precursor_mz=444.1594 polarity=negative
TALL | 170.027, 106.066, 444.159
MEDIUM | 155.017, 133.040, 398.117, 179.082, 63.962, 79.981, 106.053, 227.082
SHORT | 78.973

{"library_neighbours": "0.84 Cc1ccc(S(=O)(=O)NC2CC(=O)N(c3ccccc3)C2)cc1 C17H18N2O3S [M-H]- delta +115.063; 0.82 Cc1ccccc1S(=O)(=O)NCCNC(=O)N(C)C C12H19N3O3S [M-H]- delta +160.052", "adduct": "[M-H]-", "formula": "C22H27N3O5S", "fragments": "398.117 C20H20N3O4S-, 170.027 C7H8NO2S-, 155.017 C7H7O2S-, 133.040 C7H5N2O-, 106.066 C7H8N-", "rdbe": "11", "smiles": "N1(S(=O)(=O)c2ccc(C)cc2)CCC(C(=O)Nc2ccc(NC(=O)OCC)cc2)CC1", "instrument": "Orbitrap ID-X", "collision_energy": "stepped or merged NCE 20/30/60"}
